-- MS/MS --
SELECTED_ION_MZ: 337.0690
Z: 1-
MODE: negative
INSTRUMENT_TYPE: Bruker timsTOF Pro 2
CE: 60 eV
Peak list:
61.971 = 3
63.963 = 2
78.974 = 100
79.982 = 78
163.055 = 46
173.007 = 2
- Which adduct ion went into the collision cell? [M-H]-
- What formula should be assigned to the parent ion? C15H17N2O3S2-
- Identify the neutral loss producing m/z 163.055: C10H6OS
- Which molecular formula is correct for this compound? C15H18N2O3S2
- Any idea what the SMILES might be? NS(=O)(=O)C1CCCN(C(=O)Cc2csc3ccccc23)C1
